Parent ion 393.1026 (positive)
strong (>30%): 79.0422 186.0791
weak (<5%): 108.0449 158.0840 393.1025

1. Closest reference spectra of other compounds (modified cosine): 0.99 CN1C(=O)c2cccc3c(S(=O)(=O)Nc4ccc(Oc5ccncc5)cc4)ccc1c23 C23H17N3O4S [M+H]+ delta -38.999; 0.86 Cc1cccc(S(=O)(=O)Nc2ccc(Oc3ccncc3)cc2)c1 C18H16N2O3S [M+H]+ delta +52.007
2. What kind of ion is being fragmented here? [M+H]+
3. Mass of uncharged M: 392.0943
4. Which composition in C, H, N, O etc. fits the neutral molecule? C20H16N4O3S
5. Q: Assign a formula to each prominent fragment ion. 186.0791 C11H10N2O+; 79.0422 C5H5N+
6. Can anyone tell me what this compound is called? 1-phenyl-N-[4-(pyridin-4-yloxy)phenyl]-1H-pyrazole-4-sulfonamide
7. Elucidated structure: O=S(=O)(Nc1ccc(Oc2ccncc2)cc1)c1cnn(-c2ccccc2)c1
8. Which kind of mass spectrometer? Bruker timsTOF Pro 2
9. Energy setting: 40 eV
10. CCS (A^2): 199.5
